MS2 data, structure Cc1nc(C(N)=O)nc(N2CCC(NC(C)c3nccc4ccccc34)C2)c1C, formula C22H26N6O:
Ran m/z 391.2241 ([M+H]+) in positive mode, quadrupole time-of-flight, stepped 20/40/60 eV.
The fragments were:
ABUNDANT (above 30% of base peak) | 156.082 [C11H10N+]	391.226 [C22H27N6O+]
LESS ABUNDANT (5-30%) | 128.052	163.099 [C8H11N4+]	174.103 [C10H12N3+]	189.115 [C10H13N4+]	191.130 [C10H15N4+]	219.125 [C11H15N4O+]	236.152 [C11H18N5O+]	262.167 [C13H20N5O+]	376.202 [C21H24N6O+]
CCS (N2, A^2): 195.7
